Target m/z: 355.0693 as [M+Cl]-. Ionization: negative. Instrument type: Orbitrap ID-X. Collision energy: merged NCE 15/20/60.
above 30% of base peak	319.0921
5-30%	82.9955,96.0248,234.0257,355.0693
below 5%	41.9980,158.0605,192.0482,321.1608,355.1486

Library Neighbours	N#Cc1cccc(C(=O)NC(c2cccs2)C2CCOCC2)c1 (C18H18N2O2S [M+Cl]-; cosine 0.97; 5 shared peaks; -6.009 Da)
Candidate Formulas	C7H19F2N6O2PS (+1.0 ppm), C16H17FN2O2S (+1.3 ppm), C8H21FN4O4S2 (+3.4 ppm); 31 CHNOPSFCl formulas within 5 ppm
Formula	C16H17FN2O2S
Fragments	319.0921 C16H16FN2O2S-, 96.0248 C5H3FN-, 82.9955 C4H3S-, 41.9980 CNO-
Smiles	O=C(NC(c1cccs1)C1CCOCC1)c1cncc(F)c1
